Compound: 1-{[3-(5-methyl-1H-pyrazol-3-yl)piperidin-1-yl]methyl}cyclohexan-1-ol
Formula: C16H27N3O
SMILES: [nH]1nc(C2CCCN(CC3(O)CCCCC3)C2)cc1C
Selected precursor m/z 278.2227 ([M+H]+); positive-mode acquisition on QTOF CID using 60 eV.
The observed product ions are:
Major (>30%): 95.061
Moderate (5-30%): 164.144 164.119 149.108 147.093 136.113 135.093 133.077 121.077 109.077 108.081 97.077 95.087 94.066 93.071 93.058 91.055 80.051 79.055 77.039
CCS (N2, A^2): 167.5
